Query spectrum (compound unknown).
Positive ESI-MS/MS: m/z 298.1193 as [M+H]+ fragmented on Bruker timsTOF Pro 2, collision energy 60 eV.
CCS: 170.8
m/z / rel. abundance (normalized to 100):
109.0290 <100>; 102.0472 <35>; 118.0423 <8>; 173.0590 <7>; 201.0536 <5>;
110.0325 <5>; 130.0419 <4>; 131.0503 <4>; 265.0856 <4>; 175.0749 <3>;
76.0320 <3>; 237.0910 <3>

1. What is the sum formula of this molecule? C16H15N3O3
2. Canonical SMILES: COc1ccccc1-c1cc(NC(=O)c2ccoc2C)[nH]n1
